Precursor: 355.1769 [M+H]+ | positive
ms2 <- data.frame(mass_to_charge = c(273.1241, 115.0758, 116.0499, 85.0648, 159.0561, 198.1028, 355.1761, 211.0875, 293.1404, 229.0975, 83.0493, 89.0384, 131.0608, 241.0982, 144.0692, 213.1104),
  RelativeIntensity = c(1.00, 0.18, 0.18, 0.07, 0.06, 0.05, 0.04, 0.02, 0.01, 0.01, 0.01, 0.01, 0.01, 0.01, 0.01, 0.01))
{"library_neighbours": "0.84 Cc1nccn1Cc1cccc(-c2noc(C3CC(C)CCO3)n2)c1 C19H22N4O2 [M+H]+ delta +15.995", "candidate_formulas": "C19H22N4O3 (+1.2 ppm), C9H23ClF4N8 (+7.3 ppm), C12H27N4O6P (+7.9 ppm), C16H26N4O3S (-8.3 ppm), C11H23FN6O6 (+9.4 ppm); 53 CHNOPSFCl formulas within 10 ppm", "formula": "C19H22N4O3", "fragments": "273.1241 C15H17N2O3+; 159.0561 C9H7N2O+; 115.0758 C6H11O2+; 85.0648 C5H9O+", "smiles": "COC1(c2nc(-c3cccc(Cn4ccnc4C)c3)no2)CCOCC1", "instrument": "Bruker timsTOF Pro 2", "collision_energy": "40 eV", "ccs": "196.9"}
